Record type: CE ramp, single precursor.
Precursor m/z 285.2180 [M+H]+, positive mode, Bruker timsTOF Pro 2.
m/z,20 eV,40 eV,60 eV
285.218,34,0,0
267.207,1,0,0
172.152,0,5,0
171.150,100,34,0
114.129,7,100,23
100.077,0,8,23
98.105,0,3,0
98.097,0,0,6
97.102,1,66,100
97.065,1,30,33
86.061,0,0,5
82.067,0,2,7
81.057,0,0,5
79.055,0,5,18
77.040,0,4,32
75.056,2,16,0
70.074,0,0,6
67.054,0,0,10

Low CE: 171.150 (C9H19N2O+) most intense. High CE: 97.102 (C7H13+) most intense.
Major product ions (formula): 171.150 C9H19N2O+; 114.129 C7H16N+; 100.077 C5H10NO+; 97.102 C7H13+; 97.065 C6H9O+; 79.055 C6H7+; 77.040 C6H5+; 75.056 C2H7N2O+
What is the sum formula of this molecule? C15H28N2O3
Elucidated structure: CC1CCC(NC(=O)CNC2(CO)CCOCC2)CC1
Annotated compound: 2-{[4-(hydroxymethyl)oxan-4-yl]amino}-N-(4-methylcyclohexyl)acetamide
